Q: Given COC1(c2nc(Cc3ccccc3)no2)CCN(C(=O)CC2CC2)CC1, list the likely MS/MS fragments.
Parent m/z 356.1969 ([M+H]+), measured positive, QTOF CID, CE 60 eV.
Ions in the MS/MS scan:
80.0506(8), 82.0661(11), 83.0504(8), 91.0553(100), 110.0609(8), 116.0498(4), 117.0581(19), 168.0817(7).
CCS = 186.3
